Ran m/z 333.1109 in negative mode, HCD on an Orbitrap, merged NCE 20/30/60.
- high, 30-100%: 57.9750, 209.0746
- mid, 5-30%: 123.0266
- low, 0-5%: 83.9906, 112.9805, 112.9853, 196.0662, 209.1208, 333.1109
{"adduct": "[M-H]-", "neutral_mass": "334.1174", "formula": "C17H22N2OS2", "precursor_ion": "C17H21N2OS2-", "rdbe": "8", "smiles": "O=C1C(CSCc2ccccc2)NC(=S)N1C1CCCCC1"}
